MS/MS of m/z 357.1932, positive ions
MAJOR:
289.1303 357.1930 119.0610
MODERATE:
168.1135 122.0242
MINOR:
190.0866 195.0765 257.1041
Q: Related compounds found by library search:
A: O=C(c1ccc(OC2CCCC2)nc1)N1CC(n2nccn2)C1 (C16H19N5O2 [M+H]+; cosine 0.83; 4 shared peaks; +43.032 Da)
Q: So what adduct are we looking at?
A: [M+H]+
Q: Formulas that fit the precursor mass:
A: C17H29N2O4P (-1.6 ppm), C19H24N4O3 (+3.0 ppm), C13H26F2N4O5 (-3.4 ppm); 50 CHNOPSFCl formulas within 10 ppm
Q: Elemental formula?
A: C19H24N4O3
Q: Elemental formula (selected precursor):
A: C19H25N4O3+
Q: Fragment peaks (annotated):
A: 289.1303 C14H17N4O3+, 168.1135 C8H14N3O+, 119.0610 C7H7N2+
Q: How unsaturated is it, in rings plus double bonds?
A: 10
Q: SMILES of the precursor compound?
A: COC1CC(c2ncc[nH]2)N(C(=O)c2ccc(OC3CCCC3)nc2)C1
Q: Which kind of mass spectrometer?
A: Bruker timsTOF Pro 2
Q: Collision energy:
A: 20 eV
Q: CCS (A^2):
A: 196.1
